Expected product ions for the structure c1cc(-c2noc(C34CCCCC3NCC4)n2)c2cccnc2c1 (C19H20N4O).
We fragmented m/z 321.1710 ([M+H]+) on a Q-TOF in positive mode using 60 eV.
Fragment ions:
BIG PEAKS (above 30% of base peak): [95.086 / 124.113 / 155.061]
MID-SIZE PEAKS (5-30%): [67.054 / 79.055 / 81.070 / 82.065 / 96.082 / 122.097 / 128.050 / 170.072 / 171.056]
